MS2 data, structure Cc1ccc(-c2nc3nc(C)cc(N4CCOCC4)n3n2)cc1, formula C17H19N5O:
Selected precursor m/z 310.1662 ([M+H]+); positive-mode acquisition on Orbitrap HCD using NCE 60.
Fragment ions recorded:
[80.0493, 203], [82.0650, 128], [95.0603, 201], [97.0759, 373], [107.0603, 142], [109.0759, 333], [133.0759, 392], [134.0712, 456], [141.0698, 252], [266.1400, 239], [310.1662, 1000]
